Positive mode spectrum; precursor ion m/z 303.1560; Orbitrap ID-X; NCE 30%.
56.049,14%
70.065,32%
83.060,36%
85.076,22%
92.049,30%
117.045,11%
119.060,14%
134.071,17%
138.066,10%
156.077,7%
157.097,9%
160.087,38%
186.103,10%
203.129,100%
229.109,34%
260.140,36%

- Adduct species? [M+H]+
- What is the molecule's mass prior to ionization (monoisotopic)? 302.1491
- Suggest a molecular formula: C14H18N6O2
- SMILES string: c1ccccc1-n1nnnc1N1CCN(C(=O)OCC)CC1
- Compound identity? ethyl 4-(1-phenyl-1H-tetraazol-5-yl)-1-piperazinecarboxylate
